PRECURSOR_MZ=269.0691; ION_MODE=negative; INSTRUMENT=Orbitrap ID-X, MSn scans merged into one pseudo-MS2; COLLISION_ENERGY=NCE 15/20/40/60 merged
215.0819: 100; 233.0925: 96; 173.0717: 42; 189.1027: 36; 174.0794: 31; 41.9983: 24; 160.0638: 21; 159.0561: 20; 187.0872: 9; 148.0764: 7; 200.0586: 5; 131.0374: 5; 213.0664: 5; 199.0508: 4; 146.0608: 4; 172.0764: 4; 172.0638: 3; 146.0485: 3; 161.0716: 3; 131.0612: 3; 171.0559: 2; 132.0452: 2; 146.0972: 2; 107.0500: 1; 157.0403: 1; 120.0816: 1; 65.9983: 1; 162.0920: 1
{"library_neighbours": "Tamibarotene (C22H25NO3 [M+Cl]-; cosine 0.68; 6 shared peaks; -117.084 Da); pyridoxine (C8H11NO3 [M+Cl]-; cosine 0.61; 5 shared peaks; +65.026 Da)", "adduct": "[M+Cl]-", "candidate_formulas": "C7H15ClN6O (+0.5 ppm), C10H16F2N2S (-2.3 ppm), C7H14F4N2O2 (+2.4 ppm), C12H14N2O3 (-3.2 ppm); 6 CHNOPSFCl formulas within 5 ppm", "formula": "C12H14N2O3", "smiles": "Cc1nc2onc(C)c2c(C)c1CCC(=O)O"}
